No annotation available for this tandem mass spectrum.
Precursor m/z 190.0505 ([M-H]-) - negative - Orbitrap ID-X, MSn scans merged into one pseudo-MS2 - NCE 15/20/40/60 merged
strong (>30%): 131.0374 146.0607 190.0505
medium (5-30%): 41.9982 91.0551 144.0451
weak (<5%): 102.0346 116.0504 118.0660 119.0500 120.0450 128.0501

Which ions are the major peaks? 146.0607 C9H8NO-; 131.0374 C8H5NO-; 91.0551 C7H7-. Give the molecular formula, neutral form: C10H9NO3. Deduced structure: O=C(O)CN1Cc2ccccc2C1=O.
